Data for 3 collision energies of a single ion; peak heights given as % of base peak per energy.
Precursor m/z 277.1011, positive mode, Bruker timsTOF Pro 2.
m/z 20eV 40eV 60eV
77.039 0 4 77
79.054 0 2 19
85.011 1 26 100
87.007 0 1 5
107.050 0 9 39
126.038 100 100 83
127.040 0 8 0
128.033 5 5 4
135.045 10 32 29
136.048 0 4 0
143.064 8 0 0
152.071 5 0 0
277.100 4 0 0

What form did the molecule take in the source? [M+H]+. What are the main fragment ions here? 135.045 C8H7O2+, 126.038 C6H8NS+, 107.050 C7H7O+, 79.054 C6H7+, 77.039 C6H5+. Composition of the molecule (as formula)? C14H16N2O2S. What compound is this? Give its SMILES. Cc1ccc(O)c(C(=O)NC(C)c2csc(C)n2)c1.
